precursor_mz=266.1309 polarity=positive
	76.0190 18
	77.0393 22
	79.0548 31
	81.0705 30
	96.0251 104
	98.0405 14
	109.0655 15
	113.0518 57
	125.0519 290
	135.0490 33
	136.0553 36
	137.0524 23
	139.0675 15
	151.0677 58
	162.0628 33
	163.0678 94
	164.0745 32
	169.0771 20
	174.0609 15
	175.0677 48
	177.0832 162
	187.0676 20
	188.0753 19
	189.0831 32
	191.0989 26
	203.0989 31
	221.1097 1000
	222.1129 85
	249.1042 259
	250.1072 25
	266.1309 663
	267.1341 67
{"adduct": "[M+H]+", "candidate_formulas": "C14H20NO2P (+1.7 ppm), C13H16FN3O2 (+3.7 ppm), C8H17ClFN7 (+6.9 ppm), C8H16F5N3O (+8.6 ppm); 11 CHNOPSFCl formulas within 10 ppm", "formula": "C13H16FN3O2", "neutral_losses": "H3N (ammonia) to 249.1042; CH3NO (formamide (or NH3 + CO)) to 221.1097", "smiles": "NC(=O)C12CCOCC1CN(c1ncccc1F)C2", "name": "(3aR,7aR)-2-(3-fluoropyridin-2-yl)-octahydropyrano[3,4-c]pyrrole-7a-carboxamide", "instrument": "Bruker timsTOF Pro 2", "collision_energy": "stepped 20/40/60 eV"}
